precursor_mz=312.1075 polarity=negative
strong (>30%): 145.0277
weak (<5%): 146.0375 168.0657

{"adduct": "[M-H]-", "formula": "C13H14F3N5O", "smiles": "Cc1nnnn1CC(=O)N(C)Cc1cccc(C(F)(F)F)c1", "instrument": "Bruker timsTOF Pro 2", "collision_energy": "40 eV", "ccs": "170.4"}
